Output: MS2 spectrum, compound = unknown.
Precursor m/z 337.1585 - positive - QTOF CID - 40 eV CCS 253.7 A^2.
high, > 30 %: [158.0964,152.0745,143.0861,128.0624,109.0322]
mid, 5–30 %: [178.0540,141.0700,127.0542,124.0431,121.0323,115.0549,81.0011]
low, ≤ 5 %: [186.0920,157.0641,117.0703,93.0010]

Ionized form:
[M+H]+
Give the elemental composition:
C17H24N2O3S
Compound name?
1-({1H,1aH,6H,6aH-cyclopropa[a]inden-1-yl}methyl)-3-[2-(ethanesulfonyl)ethyl]-3-methylurea
Structure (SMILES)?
CCS(=O)(=O)CCN(C)C(=O)NCC1C2Cc3ccccc3C12
